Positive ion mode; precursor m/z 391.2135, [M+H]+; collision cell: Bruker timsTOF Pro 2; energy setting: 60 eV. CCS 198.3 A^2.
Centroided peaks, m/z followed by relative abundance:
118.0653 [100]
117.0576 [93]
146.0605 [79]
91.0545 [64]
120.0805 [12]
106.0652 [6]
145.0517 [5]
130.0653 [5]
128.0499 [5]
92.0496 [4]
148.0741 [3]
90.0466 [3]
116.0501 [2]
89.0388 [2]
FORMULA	C23H26N4O2
RDBE	13
GROUPS	amide, pyridine, piperazine
SMILES	CC1CN(C(=O)c2cccnc2C2CC2)CCN1C(=O)c1cccnc1C1CC1
